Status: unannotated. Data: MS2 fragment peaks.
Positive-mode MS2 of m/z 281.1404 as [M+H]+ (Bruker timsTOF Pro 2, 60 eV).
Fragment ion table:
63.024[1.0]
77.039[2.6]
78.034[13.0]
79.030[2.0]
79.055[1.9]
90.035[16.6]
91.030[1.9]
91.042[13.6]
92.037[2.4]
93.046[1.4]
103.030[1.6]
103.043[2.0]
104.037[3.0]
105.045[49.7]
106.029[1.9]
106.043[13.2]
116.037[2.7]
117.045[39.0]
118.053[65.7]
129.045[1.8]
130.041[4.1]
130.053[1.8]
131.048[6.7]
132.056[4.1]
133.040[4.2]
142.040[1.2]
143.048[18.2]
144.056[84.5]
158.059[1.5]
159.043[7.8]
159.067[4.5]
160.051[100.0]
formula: C16H16N4O
smiles: c1cc(-c2noc(C3CC34CCCC4)n2)c2cc[nH]c2n1
